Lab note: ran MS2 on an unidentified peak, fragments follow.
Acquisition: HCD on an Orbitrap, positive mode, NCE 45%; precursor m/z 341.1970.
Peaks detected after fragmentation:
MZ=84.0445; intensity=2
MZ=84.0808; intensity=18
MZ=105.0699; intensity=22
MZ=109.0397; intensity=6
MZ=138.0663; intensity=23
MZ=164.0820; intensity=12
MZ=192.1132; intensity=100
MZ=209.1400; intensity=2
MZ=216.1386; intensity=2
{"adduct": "[M+H]+", "diagnostic_ions": "84.0808 = tetrahydropyridinium (piperidine type)", "formula": "C19H24N4O2", "rdbe": "10", "groups": "amide; benzene ring; piperidine; pyrimidine", "smiles": "Cc1ccc(CC(=O)NC2CCCN(c3nc(C)cc(=O)[nH]3)C2)cc1"}
